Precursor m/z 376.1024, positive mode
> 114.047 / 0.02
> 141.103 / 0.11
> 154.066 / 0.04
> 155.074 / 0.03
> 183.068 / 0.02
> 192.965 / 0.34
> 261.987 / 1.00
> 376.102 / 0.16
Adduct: [M+H]+
Neutral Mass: 375.0946
Formula: C18H22BrN3O
Fragments: 261.987 C12H9BrNO+, 154.066 C11H8N+, 141.103 C7H13N2O+
Smiles: c1ccc(-c2ccc(C(=O)N3CCC(CNC)C3)n2C)c(Br)c1
Instrument: Bruker timsTOF Pro 2
Collision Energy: 20/40/60 eV combined
Ccs: 182.7
